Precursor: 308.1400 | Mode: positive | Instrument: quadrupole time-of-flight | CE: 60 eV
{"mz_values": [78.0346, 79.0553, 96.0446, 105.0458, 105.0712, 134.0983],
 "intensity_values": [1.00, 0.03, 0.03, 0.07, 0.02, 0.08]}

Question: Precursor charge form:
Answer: [M+H]+
Question: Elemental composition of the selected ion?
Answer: C18H18N3O2+
Question: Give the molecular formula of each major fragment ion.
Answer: 134.0983 C9H12N+
Question: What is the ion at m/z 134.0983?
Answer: C9H12N+
Question: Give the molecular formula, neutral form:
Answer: C18H17N3O2
Question: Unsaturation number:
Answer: 12
Question: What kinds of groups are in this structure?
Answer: amide, benzene ring, pyridine, pyrimidine
Question: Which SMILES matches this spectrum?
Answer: Cc1cc(C)cc(N(C)C(=O)c2cnc3ccccn3c2=O)c1
